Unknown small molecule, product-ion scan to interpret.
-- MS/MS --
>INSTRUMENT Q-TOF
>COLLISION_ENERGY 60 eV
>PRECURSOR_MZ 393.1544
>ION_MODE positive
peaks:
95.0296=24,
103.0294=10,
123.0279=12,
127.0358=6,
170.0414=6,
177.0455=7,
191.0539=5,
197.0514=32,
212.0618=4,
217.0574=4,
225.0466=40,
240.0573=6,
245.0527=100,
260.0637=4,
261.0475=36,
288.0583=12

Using [M+H]+, the arithmetic 393.1544 - 1.0073 gives 392.1471 Da for M.
Formula: C19H19F3N4O2, +2.8 ppm, RDBE 11 (one of 139 candidates at 10 ppm).
Major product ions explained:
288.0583 C14H8F2N3O2+, loss of C5H12FN
127.0358 C7H5F2+, loss of C12H15FN4O2
Assigned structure c1cccc(Oc2ccc(-c3noc(C(N)CC(C)C)n3)cn2)c1C(F)(F)F; molecular formula C19H19F3N4O2.
